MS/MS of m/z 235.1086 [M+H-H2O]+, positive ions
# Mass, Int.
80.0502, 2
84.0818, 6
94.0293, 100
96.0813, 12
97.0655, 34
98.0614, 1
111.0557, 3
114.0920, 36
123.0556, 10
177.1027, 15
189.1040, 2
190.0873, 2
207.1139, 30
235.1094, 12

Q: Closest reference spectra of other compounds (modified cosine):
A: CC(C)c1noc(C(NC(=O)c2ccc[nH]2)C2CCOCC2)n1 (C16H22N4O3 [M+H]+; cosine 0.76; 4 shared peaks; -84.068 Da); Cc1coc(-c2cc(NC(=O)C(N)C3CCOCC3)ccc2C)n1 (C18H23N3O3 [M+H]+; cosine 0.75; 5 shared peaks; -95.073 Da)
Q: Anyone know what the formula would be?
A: C12H16N2O4
Q: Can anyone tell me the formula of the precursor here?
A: C12H15N2O3+
Q: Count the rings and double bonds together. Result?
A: 6
Q: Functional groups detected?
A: carboxylic acid, amide
Q: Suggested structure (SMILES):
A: O=C(NCC1(C(=O)O)CCOCC1)c1ccc[nH]1
Q: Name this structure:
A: 4-{[(1H-pyrrol-2-yl)formamido]methyl}oxane-4-carboxylic acid
Q: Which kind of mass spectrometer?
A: Bruker timsTOF Pro 2
Q: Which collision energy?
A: 20 eV
Q: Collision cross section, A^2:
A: 155.4
